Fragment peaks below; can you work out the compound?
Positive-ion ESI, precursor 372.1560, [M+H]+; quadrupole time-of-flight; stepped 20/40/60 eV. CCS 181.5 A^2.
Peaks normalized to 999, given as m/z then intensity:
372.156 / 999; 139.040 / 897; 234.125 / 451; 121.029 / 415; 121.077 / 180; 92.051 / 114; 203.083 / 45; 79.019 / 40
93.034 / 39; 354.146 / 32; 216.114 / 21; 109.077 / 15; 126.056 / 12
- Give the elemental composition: C19H21N3O5
- Any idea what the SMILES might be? C(c1ccccn1)N1CC(C(=O)N(C)Cc2cc(C(=O)O)c(C)o2)CC1=O
